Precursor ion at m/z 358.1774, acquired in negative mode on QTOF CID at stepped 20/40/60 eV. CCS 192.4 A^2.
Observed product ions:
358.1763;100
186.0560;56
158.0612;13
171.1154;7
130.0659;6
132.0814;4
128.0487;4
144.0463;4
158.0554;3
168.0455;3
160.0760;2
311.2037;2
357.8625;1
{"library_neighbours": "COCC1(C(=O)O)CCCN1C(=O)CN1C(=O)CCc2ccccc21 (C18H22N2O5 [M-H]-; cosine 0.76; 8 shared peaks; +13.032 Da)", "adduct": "[M-H]-", "candidate_formulas": "C19H25N3O4 (+0.5 ppm), C14H28F3N3O2S (-2.1 ppm), C13H31Cl2N5O2 (-2.2 ppm), C16H32ClF2NOS (-4.0 ppm); 49 CHNOPSFCl formulas within 10 ppm", "formula": "C19H25N3O4", "fragments": "186.0560 C11H8NO2-, 171.1154 C8H15N2O2-, 168.0455 C11H6NO-, 158.0612 C10H8NO-, 144.0463 C9H6NO-, 132.0814 C9H10N-, 130.0659 C9H8N-, 128.0487 C9H6N-", "name": "3-{4-[2-(2-oxo-1,2,3,4-tetrahydroquinolin-1-yl)acetyl]piperazin-1-yl}butanoic acid", "smiles": "CC(CC(=O)O)N1CCN(C(=O)CN2C(=O)CCc3ccccc32)CC1"}
